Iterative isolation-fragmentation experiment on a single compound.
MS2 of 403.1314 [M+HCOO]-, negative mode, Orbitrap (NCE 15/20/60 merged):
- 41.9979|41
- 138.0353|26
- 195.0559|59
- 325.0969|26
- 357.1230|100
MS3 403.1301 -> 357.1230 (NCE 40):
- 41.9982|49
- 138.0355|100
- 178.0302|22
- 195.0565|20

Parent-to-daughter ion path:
C20H20FN2O6- -(CH2O2)-> C19H18FN2O4-
What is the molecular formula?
C19H19FN2O4
Q: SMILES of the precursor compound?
COC(=O)C(Cc1ccccc1)NC(=O)CNC(=O)c1ccc(F)cc1
